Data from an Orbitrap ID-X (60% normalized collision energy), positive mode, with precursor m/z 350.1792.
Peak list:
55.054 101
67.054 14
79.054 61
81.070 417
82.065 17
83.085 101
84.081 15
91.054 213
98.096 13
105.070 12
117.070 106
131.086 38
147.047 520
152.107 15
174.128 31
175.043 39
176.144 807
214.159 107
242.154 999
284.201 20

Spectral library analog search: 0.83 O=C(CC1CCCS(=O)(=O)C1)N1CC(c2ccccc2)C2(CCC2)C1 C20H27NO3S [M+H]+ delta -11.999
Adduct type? [M+H]+
Which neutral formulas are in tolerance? C16H28FNO4S (-1.1 ppm), C19H27NO3S (+2.2 ppm), C17H29F2NS2 (+2.8 ppm), C14H28ClN5OS (+4.6 ppm), C15H27NO8 (-5.0 ppm); 17 CHNOPSFCl formulas within 5 ppm
Which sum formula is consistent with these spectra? C19H27NO3S
2D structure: O=C(CC1CCCS(=O)(=O)C1)N1CCC(Cc2ccccc2)CC1
